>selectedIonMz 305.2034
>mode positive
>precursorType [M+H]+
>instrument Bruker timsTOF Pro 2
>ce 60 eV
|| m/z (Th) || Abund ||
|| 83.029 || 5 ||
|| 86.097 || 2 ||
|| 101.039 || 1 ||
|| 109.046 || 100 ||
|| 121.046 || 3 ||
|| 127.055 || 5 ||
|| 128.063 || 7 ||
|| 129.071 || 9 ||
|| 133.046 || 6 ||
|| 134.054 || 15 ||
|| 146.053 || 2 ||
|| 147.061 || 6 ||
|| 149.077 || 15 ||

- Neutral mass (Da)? 304.1951
- Give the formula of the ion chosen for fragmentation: C18H26FN2O+
- Assigned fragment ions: 149.077 C10H10F+, 134.054 C9H7F+, 109.046 C7H6F+
- State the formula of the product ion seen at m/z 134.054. C9H7F+
- Anyone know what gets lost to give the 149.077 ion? C8H16N2O
- Signature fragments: 109.046 = fluorobenzyl
- What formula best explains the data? C18H25FN2O
- Total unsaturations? 7
- Groups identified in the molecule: amide; secondary amine; benzene ring; piperidine; aryl fluoride
- Best-matching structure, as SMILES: CC(NC1CC(c2ccccc2F)C1)C(=O)N1CCCCC1
